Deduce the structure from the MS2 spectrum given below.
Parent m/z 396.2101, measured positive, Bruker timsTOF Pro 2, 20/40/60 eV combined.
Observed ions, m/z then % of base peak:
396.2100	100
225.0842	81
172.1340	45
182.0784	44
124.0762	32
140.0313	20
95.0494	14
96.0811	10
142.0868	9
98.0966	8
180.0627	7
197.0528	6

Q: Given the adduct [M+H]+, what is the neutral mass? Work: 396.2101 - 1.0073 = 395.2028 Da.
formula_candidates=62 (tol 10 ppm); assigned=C20H27F2N3O3; error=+2.0 ppm; rdbe=8
Formulas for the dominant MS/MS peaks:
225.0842 C11H11F2N2O+, loss of C9H17NO2
182.0784 C10H10F2N+, loss of C10H18N2O3
172.1340 C9H18NO2+, loss of C11H10F2N2O
140.0313 C7H4F2N+, loss of C13H24N2O3
124.0762 C7H10NO+, loss of C13H18F2N2O2
Thus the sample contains N-[1-(2,6-difluorophenyl)pyrrolidin-3-yl]-4-hydroxy-1-oxa-9-azaspiro[5.5]undecane-9-carboxamide (C20H27F2N3O3), drawn as O=C(NC1CCN(c2c(F)cccc2F)C1)N1CCC2(CC1)CC(O)CCO2.
